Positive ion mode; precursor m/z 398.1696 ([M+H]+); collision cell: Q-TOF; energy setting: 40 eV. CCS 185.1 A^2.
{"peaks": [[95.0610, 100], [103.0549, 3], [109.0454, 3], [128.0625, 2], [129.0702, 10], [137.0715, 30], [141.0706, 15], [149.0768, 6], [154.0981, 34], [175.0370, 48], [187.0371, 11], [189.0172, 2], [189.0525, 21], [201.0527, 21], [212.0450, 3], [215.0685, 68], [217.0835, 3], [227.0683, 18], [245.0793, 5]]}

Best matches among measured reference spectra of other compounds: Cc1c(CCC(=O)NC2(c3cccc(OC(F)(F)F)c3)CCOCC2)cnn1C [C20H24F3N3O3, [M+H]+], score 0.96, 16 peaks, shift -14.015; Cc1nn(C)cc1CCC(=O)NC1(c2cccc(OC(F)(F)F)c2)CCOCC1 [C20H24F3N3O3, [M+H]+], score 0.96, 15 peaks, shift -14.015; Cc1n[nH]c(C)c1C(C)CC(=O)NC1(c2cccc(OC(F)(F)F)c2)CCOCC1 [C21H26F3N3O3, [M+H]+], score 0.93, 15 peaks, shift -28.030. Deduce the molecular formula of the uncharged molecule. C19H22F3N3O3. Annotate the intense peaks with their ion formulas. 215.0685 C11H10F3O+, 175.0370 C8H6F3O+, 137.0715 C7H9N2O+. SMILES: Cn1cc(CCC(=O)NC2(c3cccc(OC(F)(F)F)c3)CCOCC2)cn1. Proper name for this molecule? 3-(1-methyl-1H-pyrazol-4-yl)-N-{4-[3-(trifluoromethoxy)phenyl]oxan-4-yl}propanamide.
